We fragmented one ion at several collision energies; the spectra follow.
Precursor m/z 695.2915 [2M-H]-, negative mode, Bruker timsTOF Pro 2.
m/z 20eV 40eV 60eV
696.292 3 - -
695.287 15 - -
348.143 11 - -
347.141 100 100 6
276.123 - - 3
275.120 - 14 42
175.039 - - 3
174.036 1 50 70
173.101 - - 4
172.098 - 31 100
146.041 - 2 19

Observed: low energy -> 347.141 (C18H20FN2O4-) base peak; high energy -> 172.098 (C8H14NO3-) base peak.
Question: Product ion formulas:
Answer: 347.141 C18H20FN2O4-, 275.120 C15H16FN2O2-, 174.036 C10H5FNO-, 172.098 C8H14NO3-, 146.041 C9H5FN-
Question: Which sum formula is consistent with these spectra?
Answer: C18H21FN2O4
Question: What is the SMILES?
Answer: O=C(O)CCN(CC1CCCO1)C(=O)Cc1c[nH]c2ccc(F)cc12
